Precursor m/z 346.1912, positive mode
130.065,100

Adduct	[M+H]+
Candidate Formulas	C22H23N3O (-0.5 ppm), C11H28FN5O4S (-2.0 ppm), C15H20FN9 (+3.9 ppm); 18 CHNOPSFCl formulas within 5 ppm
Formula	C22H23N3O
Fragments	130.065 C9H8N+
Smiles	CCCC(=O)N(Cc1cccc2[nH]ccc12)Cc1cccc2[nH]ccc12
Name	N,N-bis(1H-indol-4-ylmethyl)butanamide
Instrument	Orbitrap ID-X
Collision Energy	NCE 60%
